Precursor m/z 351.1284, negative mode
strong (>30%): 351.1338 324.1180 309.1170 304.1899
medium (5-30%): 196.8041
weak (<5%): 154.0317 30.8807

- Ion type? [M-H]-
- Computed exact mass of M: 352.1354
- Molecular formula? C18H22ClFN2O2
- Exercise: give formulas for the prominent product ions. 324.1180 C17H20ClFNO2-; 309.1170 C16H19ClFN2O-
- Which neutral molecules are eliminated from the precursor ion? CHN (hydrogen cyanide) to 324.1180; C2H2O (ketene) to 309.1170
- What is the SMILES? CC(=O)NC(CC1CCC1)C(=O)NC1CC1c1ccc(Cl)c(F)c1
- Which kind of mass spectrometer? Bruker timsTOF Pro 2
- CE: 20 eV
- CCS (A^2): 210.6
